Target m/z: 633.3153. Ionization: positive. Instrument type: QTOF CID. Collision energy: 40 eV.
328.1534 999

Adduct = [2M+Na]+
Neutral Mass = 305.1627
Formula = C17H23NO4
Precursor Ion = C34H46N2NaO8+
Rdbe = 7
